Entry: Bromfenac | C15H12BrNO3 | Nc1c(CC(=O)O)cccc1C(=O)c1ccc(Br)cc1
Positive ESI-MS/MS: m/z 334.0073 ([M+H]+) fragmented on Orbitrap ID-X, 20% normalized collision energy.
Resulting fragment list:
160.0394 / 9 C9H6NO2+
178.0500 / 3 C9H8NO3+
182.9442 / 28 C7H4BrO+
288.0021 / 100 C14H11BrNO+
315.9969 / 59 C15H11BrNO2+
334.0074 / 24 C15H13BrNO3+
